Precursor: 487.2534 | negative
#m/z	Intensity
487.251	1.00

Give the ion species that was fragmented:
[M-H]-
Formula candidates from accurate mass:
C25H41FO6S (-0.2 ppm), C18H36ClF3N8O2 (+1.0 ppm), C16H41ClN10OS2 (+2.5 ppm); 90 CHNOPSFCl formulas within 5 ppm
What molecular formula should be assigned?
C25H41FO6S
Which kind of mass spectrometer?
Orbitrap ID-X
Which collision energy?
NCE 20
